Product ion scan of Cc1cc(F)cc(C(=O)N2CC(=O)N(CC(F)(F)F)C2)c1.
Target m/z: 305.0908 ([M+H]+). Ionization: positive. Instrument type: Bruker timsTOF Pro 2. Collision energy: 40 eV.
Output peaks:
peaks = [
    (137.0406,1.00),
    (109.0453,0.34,"C7H6F+"),
    (112.0373,0.07,"C3H5F3N+"),
    (83.0302,0.04),
    (92.0311,0.03,"C3H4F2N+")
]
